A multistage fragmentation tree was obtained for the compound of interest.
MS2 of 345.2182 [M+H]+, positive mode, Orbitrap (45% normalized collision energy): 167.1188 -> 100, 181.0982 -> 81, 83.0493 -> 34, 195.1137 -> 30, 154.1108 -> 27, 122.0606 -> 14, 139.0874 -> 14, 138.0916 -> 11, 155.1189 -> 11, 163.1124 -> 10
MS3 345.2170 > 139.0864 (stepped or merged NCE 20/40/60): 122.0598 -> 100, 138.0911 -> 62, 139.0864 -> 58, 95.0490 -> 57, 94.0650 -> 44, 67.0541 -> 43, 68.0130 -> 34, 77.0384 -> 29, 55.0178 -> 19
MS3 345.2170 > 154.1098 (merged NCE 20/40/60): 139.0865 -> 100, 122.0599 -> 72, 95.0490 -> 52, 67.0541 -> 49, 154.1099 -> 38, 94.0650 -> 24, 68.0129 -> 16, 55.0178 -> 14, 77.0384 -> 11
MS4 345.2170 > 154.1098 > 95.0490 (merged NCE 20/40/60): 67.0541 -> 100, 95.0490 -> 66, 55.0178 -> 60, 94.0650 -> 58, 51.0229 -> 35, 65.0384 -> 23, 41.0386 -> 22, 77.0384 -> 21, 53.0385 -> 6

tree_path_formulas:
C20H29N2O3+ -(C13H18O2)-> C7H11N2O+
C20H29N2O3+ -(C12H15O2)-> C8H14N2O+ -(C2H7N2)-> C6H7O+
- What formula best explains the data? C20H28N2O3
- Structural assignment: Cc1ccc(C(C)C)c(OCC(=O)NN=C2CC(=O)CC(C)(C)C2)c1
